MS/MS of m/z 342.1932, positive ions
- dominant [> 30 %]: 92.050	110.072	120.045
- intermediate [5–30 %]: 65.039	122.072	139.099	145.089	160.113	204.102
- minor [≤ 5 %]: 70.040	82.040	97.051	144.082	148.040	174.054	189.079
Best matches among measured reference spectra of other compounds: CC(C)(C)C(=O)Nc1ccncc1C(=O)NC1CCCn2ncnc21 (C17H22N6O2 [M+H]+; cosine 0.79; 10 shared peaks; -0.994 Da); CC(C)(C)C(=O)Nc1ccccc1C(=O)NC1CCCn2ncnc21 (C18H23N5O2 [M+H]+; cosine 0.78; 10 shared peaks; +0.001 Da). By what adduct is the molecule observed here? [M+H]+. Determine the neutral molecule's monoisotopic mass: 341.1852. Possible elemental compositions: C18H23N5O2 (+2.2 ppm), C16H28N3O3P (-2.7 ppm), C15H33ClNO3P (-8.0 ppm), C16H33Cl2NO2 (-8.5 ppm); 32 CHNOPSFCl formulas within 10 ppm. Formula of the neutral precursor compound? C18H23N5O2. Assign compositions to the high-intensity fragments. 204.102 C12H14NO2+; 160.113 C11H14N+; 145.089 C10H11N+; 139.099 C6H11N4+; 122.072 C6H8N3+; 120.045 C7H6NO+; 110.072 C5H8N3+; 92.050 C6H6N+. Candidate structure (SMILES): CC(C)(C)C(=O)Nc1ccccc1C(=O)NCc1nncn1C1CC1. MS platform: Bruker timsTOF Pro 2. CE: 60 eV. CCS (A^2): 181.1.
